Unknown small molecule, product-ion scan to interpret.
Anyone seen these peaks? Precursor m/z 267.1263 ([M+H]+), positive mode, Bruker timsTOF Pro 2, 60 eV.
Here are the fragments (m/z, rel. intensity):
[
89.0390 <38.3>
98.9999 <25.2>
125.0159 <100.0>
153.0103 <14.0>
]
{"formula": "C14H19ClN2O", "smiles": "Cc1cc(C(=O)N(C)C2CCNCC2)ccc1Cl"}
